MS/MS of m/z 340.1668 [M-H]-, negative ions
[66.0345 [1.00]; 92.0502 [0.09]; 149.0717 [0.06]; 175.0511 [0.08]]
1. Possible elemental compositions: C19H23N3O3 (+0.4 ppm), C17H25F2N3S (+1.0 ppm), C16H24FN3O4 (-3.0 ppm); 22 CHNOPSFCl formulas within 5 ppm
2. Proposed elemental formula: C19H23N3O3
3. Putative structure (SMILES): C1CC(CC(=O)Nc2cccc(C(=O)NC)c2)(n2cccc2)CCO1
4. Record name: N-methyl-3-({[4-(1H-pyrrol-1-yl)tetrahydro-2H-pyran-4-yl]acetyl}amino)benzamide
5. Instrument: Orbitrap ID-X
6. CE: NCE 60
